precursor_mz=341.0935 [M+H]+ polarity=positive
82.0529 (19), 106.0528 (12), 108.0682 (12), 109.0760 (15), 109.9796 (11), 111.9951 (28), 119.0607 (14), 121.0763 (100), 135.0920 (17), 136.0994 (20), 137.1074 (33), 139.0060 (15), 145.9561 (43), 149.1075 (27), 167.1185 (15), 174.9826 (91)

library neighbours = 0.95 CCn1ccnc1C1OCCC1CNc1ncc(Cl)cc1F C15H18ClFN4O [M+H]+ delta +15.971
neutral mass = 340.0858
formula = C15H18Cl2N4O
fragments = 174.9826 C6H5Cl2N2+; 145.9561 C5H2Cl2N+; 137.1074 C8H13N2+; 121.0763 C7H9N2+; 111.9951 C5H3ClN+
name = 3,5-dichloro-N-{[(2R,3S)-2-(1-ethyl-1H-imidazol-2-yl)oxolan-3-yl]methyl}pyridin-2-amine
smiles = CCn1ccnc1C1OCCC1CNc1ncc(Cl)cc1Cl
instrument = Bruker timsTOF Pro 2
collision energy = 60 eV
ccs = 176.0
